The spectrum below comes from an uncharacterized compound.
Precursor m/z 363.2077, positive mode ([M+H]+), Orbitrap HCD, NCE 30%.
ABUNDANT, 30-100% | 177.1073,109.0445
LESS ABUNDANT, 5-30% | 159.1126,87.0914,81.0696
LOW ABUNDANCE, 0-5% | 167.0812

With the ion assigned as [M+H]+, the free molecule has mass 363.2077 - 1.0073 = 362.2004.
Of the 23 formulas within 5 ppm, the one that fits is C20H27FN2O3 (-0.4 ppm, RDBE 8).
Can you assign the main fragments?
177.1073 C12H14F+, loss of C8H14N2O3
167.0812 C8H11N2O2+, loss of C12H17FO
159.1126 C7H15N2O2+, loss of C13H13FO
109.0445 C7H6F+, loss of C13H22N2O3; fluorobenzyl
87.0914 C4H11N2+, loss of C16H17FO3
81.0696 C6H9+, loss of C14H19FN2O3
These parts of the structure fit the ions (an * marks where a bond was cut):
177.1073 *C1(c2ccc(F)cc2)CCCCC1
167.0812 *C(=O)N1CCN(C(=O)C(*)C)CC1
159.1126 *N1CCN(C(=O)C(C)O)CC1
87.0914 *N1CCN(*)CC1
Answer: C20H27FN2O3, CC(O)C(=O)N1CCN(C(=O)C2(c3ccc(F)cc3)CCCCC2)CC1
